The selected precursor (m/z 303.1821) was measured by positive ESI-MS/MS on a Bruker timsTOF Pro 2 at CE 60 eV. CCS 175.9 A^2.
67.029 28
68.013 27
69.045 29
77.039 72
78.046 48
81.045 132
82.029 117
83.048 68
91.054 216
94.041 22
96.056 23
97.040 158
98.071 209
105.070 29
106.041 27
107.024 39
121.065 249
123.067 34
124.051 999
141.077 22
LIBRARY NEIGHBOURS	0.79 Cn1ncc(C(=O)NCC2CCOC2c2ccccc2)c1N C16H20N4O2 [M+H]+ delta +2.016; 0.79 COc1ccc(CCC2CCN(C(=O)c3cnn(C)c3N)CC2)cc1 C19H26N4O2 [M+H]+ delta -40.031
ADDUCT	[M+H]+
CANDIDATE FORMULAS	C16H22N4O2 (+1.8 ppm), C10H24F2N4O4 (-5.8 ppm), C14H21F3N4 (+9.9 ppm); 16 CHNOPSFCl formulas within 10 ppm
FORMULA	C16H22N4O2
PRECURSOR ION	C16H23N4O2+
FRAGMENTS	124.051 C5H6N3O+, 121.065 C8H9O+, 98.071 C4H8N3+, 91.054 C7H7+, 83.048 C5H7O+, 82.029 C4H4NO+, 81.045 C4H5N2+, 77.039 C6H5+
NAME	5-amino-N-[1-(3-methoxyphenyl)-2-methylpropan-2-yl]-1-methyl-1H-pyrazole-4-carboxamide
SMILES	COc1cccc(CC(C)(C)NC(=O)c2cnn(C)c2N)c1
